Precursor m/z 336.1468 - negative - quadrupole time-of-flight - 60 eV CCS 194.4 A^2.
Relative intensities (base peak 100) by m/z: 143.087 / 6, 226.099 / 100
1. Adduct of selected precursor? [M-H]-
2. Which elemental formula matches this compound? C18H19N5O2
3. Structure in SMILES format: Cc1cc(C)c(-c2cc(NC(=O)c3ccc(=O)n(C)n3)[nH]n2)cc1C
